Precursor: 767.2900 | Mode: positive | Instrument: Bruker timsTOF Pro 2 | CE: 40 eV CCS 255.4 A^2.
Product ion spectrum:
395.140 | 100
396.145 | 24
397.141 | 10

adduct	[2M+Na]+
formula	C20H24N2O3S
rdbe	10
